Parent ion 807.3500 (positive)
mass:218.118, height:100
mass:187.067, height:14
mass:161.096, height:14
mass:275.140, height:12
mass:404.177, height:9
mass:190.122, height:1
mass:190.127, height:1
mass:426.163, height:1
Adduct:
[2M+H]+
Calculate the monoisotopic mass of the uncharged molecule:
403.1707
Elemental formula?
C21H23F2N3O3
Q: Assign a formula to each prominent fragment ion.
218.118 C13H16NO2+; 161.096 C11H13O+
Substructures:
amide, benzene ring, aryl fluoride
SMILES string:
CC(C)(C)c1ccc(C(=O)NCC(=O)NCC(=O)Nc2ccc(F)c(F)c2)cc1
Which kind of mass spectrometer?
Bruker timsTOF Pro 2
CE:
40 eV
Collision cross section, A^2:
279.1
